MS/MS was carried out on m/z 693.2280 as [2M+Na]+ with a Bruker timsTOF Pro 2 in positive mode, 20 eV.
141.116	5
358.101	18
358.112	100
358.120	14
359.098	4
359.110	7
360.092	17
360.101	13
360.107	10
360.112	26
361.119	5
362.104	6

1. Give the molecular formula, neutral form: C17H19ClFN3O
